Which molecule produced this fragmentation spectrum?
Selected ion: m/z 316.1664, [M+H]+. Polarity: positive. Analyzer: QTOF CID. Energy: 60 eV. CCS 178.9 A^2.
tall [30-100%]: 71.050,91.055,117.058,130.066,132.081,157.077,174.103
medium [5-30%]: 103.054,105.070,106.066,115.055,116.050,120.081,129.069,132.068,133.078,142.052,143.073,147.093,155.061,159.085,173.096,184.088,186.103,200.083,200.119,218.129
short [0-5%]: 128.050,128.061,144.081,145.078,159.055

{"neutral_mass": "315.1583", "precursor_ion": "C17H22N3O3+", "fragments": "218.129 C12H16N3O+; 200.119 C12H14N3+; 200.083 C11H10N3O+; 184.088 C11H10N3+; 174.103 C10H12N3+; 157.077 C10H9N2+; 91.055 C7H7+; 71.050 C4H7O+", "formula": "C17H21N3O3", "rdbe": "9", "groups": "amide; alcohol; benzene ring; pyrazole", "smiles": "C(=O)(Nc1cc(-c2ccccc2C)nn1CCO)C1CCCO1"}
